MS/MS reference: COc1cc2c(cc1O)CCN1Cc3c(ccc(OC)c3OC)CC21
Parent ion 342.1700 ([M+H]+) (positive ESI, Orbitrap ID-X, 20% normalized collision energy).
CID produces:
342.1708;100 <C20H24NO4+>
178.0867;61 <C10H12NO2+>
165.0913;2 <C10H13O2+>
151.0756;4 <C9H11O2+>
